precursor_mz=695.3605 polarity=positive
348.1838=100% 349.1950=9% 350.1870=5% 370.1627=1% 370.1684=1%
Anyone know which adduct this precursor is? [2M+H]+. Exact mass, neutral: 347.1758. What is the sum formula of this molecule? C17H22FN5O2. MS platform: Bruker timsTOF Pro 2. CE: 20 eV. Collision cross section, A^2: 259.6.
